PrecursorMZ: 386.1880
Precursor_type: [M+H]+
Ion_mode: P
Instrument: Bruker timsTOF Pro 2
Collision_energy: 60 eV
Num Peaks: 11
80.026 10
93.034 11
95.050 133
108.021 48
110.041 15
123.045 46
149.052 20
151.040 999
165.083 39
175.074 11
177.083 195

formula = C21H24FN3O3
smiles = COc1ccc(C(=O)NCCc2nc3cc(F)ccc3n2C)c(OC(C)C)c1
